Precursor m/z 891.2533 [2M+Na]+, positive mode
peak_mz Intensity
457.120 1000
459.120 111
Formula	C21H23FN2O5S
Instrument	Bruker timsTOF Pro 2
Collision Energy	20 eV
Ccs	287.0
